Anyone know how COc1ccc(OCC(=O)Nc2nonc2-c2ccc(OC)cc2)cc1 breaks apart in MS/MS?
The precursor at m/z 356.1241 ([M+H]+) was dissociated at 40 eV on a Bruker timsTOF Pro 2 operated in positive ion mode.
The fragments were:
+++, >30%:
77.0386 [C6H5+], 107.0494 [C7H7O+], 109.0650 [C7H9O+], 123.0445 [C7H7O2+], 124.0520, 133.0527 [C8H7NO+], 133.0653, 134.0625 [C8H8NO+], 135.0446 [C8H7O2+], 137.0603 [C8H9O2+], 186.0668 [C10H8N3O+]
++, 5-30%:
79.0542 [C6H7+], 92.0258, 94.0416, 95.0492 [C6H7O+], 109.0287 [C6H5O2+], 118.0527 [C7H6N2+], 161.0712, 162.0552 [C9H8NO2+], 172.0506 [C9H6N3O+]
